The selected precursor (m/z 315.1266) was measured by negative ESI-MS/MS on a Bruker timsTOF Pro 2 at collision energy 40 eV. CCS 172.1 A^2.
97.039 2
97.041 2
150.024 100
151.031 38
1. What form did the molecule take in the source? [M-H]-
2. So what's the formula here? C16H17FN4O2
3. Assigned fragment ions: 151.031 C7H4FN2O-, 150.024 C7H3FN2O-
4. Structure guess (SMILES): CCn1ccnc1C1OCCC1Nc1nc2cc(F)ccc2o1
